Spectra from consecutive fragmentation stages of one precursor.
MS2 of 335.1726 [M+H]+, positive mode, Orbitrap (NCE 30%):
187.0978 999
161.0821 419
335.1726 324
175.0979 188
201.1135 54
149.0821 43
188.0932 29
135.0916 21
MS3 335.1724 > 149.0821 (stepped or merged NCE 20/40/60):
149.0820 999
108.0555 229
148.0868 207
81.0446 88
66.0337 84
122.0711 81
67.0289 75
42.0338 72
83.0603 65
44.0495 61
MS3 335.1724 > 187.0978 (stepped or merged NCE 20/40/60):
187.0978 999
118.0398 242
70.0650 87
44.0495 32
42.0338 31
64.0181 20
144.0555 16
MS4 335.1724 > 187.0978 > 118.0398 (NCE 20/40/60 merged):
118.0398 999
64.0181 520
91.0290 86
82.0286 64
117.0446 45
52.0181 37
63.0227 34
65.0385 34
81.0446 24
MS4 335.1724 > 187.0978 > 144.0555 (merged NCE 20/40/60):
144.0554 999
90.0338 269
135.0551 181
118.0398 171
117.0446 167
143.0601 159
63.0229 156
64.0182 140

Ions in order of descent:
C17H19N8+ -(C10H10N4)-> C7H9N4+
C17H19N8+ -(C7H8N4)-> C10H11N4+ -(C4H7N)-> C6H4N3+
C17H19N8+ -(C7H8N4)-> C10H11N4+ -(C2H5N)-> C8H6N3+
{"formula": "C17H18N8", "smiles": "Cc1cc(N2CCN(c3ncnc4cc[nH]c34)CC2)n2nccc2n1", "name": "1-{5-methylpyrazolo[1,5-a]pyrimidin-7-yl}-4-{5H-pyrrolo[3,2-d]pyrimidin-4-yl}piperazine"}
